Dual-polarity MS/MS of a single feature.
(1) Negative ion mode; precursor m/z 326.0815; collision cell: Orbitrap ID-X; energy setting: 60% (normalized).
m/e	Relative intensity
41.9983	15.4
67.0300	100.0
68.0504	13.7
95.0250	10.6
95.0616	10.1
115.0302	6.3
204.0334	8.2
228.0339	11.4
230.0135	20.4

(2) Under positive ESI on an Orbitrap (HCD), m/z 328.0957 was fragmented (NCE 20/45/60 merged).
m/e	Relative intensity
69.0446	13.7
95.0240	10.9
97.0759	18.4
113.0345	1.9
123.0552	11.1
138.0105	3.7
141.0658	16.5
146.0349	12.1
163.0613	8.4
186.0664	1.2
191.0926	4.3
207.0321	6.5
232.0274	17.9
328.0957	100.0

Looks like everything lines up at 327.0888 from 326.0815 as [M-H]-; 327.0884 from 328.0957 as [M+H]+ neutral.
Identify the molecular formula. C16H14ClN5O. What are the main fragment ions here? from the [M-H]- precursor, 230.0135 C11H5ClN3O-, 95.0616 C5H7N2-, 95.0250 C4H3N2O-, 67.0300 C3H3N2-, 41.9983 CNO-. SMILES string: CCn1ccc(C(=O)Nc2cnc(-c3cccc(Cl)c3)nc2)n1.
